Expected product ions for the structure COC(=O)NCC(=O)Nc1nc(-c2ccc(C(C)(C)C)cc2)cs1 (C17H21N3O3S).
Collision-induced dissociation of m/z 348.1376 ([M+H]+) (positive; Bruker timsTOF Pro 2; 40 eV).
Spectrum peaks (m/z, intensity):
Abundant [> 30 %]: [177.0485 [C9H9N2S+] 233.1112 [C13H17N2S+] 259.0909 [C14H15N2OS+]]
Less abundant [5–30 %]: [88.0402 [C3H6NO2+] 203.0283 [C10H7N2OS+] 291.1170]
Low abundance [≤ 5 %]: [135.0269 189.0484 [C10H9N2S+] 235.0539 245.1117 [C14H17N2S+]]
